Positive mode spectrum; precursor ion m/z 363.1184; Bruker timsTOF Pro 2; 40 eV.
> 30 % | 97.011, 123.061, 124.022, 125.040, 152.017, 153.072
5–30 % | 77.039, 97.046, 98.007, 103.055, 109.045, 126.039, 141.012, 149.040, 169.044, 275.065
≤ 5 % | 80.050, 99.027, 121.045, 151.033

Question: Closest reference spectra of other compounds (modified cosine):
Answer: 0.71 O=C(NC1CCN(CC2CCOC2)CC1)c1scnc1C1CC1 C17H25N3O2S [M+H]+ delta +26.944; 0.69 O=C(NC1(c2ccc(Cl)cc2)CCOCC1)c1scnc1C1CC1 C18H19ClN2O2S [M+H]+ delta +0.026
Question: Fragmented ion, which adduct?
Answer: [M+H]+
Question: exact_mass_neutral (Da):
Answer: 362.1100
Question: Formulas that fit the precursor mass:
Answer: C10H21ClF2N6O2S (+2.2 ppm), C18H19FN2O3S (+3.0 ppm), C10H23FN4O5S2 (+4.8 ppm), C11H20ClN8O2P (-6.7 ppm); 115 CHNOPSFCl formulas within 10 ppm
Question: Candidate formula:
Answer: C18H19FN2O3S
Question: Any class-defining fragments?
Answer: 109.045 = fluorobenzyl
Question: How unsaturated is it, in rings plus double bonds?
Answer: 10
Question: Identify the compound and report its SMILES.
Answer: CCOC(=O)CC(NC(=O)c1scnc1C1CC1)c1ccc(F)cc1
